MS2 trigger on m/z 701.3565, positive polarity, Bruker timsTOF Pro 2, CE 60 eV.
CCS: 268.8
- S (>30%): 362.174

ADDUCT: [2M+Na]+
FORMULA: C21H25NO3
PRECURSOR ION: C42H50N2NaO6+
FRAGMENTS: 362.174 C21H25NNaO3+
